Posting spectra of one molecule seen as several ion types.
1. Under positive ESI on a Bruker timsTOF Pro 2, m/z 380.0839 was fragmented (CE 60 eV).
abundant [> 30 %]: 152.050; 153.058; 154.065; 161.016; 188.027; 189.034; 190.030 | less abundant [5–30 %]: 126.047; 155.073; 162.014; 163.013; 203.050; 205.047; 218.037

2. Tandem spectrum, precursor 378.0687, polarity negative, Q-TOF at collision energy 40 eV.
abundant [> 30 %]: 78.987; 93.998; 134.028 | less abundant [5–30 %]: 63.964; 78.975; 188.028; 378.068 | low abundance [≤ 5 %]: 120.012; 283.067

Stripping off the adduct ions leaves 379.0766 from 380.0839 as [M+H]+, 379.0760 from 378.0687 as [M-H]-.
Formula	C17H18ClN3O3S
Fragments	from the [M+H]+ precursor, 218.037 C12H9ClNO+; 188.027 C11H7ClN+; 154.065 C11H8N+; 152.050 C11H6N+
Smiles	CS(=O)(=O)NC1CCN(C(=O)c2cncc(-c3ccc(Cl)cc3)c2)C1
Name	N-{1-[5-(4-chlorophenyl)pyridine-3-carbonyl]pyrrolidin-3-yl}methanesulfonamide
